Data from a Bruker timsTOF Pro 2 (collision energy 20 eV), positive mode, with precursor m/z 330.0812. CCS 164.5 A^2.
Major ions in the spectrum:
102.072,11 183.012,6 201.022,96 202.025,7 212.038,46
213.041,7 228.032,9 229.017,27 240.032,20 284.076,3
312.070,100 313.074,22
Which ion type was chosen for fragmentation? [M+H]+. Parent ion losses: H2O (water) to 312.070. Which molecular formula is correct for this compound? C14H16FNO5S. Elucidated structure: COc1ccc(S(=O)(=O)N2CCC=C(F)C2)c(CC(=O)O)c1.
